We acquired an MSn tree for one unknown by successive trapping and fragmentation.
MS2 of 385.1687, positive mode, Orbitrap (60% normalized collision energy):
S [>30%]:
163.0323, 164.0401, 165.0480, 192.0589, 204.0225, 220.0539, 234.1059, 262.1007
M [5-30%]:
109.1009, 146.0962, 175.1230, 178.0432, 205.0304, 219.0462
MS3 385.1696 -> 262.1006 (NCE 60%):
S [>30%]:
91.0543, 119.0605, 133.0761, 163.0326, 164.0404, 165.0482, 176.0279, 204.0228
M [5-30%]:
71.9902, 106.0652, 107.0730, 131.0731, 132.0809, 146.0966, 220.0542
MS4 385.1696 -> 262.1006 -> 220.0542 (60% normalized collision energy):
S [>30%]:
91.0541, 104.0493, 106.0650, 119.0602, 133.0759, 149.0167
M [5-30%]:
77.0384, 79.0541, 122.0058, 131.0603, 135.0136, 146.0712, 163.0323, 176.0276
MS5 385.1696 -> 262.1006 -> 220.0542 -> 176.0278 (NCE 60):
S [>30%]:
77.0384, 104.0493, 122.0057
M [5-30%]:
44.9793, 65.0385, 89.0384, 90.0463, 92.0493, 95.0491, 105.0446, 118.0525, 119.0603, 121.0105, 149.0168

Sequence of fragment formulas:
C20H25N4O2S+ -(C7H9NO)-> C13H16N3OS+ -(C3H6)-> C10H10N3OS+ -(C2H4O)-> C8H6N3S+
Adduct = [M+H]+
Formula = C20H24N4O2S
Smiles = COc1ccccc1NC(=O)CSc1nnc2c(n1)C1(C)CCC2C1(C)C
